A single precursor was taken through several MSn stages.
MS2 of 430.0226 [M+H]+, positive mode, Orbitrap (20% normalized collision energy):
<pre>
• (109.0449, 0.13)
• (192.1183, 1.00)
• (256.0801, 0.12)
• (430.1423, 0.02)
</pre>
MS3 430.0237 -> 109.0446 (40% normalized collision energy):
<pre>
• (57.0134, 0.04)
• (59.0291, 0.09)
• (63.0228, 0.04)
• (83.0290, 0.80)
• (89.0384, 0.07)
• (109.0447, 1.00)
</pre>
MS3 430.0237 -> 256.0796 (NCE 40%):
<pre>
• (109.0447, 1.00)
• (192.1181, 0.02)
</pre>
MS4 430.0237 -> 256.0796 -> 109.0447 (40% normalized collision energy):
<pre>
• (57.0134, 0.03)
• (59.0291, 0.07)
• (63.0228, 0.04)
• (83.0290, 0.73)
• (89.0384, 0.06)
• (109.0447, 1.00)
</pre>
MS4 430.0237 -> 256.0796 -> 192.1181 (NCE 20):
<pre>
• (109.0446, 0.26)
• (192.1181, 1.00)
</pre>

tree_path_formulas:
C16H18BrFN3O3S+ -(C9H12BrN3O3S)-> C7H6F+
Formula: C16H17BrFN3O3S
Smiles: O=S(=O)(Cc1ccc(F)cc1)N1CCCC(Oc2ncc(Br)cn2)C1
